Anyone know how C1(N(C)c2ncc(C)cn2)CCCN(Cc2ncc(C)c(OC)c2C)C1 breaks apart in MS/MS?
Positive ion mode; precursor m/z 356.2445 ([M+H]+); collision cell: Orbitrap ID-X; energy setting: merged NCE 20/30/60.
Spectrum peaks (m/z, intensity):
233.1647,100.0; 356.2438,53.9; 120.0806,24.8; 168.1018,14.9; 164.1069,10.9; 150.0912,8.9; 96.0806,5.4; 93.0697,5.0; 179.1179,2.6; 231.1492,2.5; 148.0755,2.3
